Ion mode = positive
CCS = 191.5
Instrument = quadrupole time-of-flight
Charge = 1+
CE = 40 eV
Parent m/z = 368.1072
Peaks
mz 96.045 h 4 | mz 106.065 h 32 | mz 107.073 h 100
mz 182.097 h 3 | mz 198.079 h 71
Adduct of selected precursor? [M+H]+
Top-ranked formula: C19H17N3O3S
MS2 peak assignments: 198.079 C12H10N2O+, 107.073 C7H9N+, 106.065 C7H8N+
Double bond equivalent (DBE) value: 13
Inferred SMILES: Cc1ccc(NS(=O)(=O)c2cccc(C(=O)Nc3cccnc3)c2)cc1
What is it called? 3-[(4-methylphenyl)sulfamoyl]-N-(pyridin-3-yl)benzamide
